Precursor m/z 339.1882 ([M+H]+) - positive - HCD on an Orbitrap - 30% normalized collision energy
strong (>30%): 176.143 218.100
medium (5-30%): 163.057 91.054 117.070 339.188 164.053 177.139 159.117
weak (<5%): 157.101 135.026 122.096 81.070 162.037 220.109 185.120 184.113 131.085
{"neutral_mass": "338.1817", "candidate_formulas": "C8H22F4N8O2 (+2.2 ppm), C21H26N2S (-2.2 ppm), C23H27Cl (+2.4 ppm), C15H31ClN2O2S (+4.3 ppm), C21H23FN2O (+4.4 ppm); 18 CHNOPSFCl formulas within 5 ppm", "formula": "C21H26N2S", "fragments": "218.100 C13H16NS+, 176.143 C12H18N+, 91.054 C7H7+", "smiles": "Cc1cc(C)cc(NC(=S)N2CCC(Cc3ccccc3)CC2)c1", "name": "4-benzyl-N-(3,5-dimethylphenyl)piperidine-1-carbothioamide"}
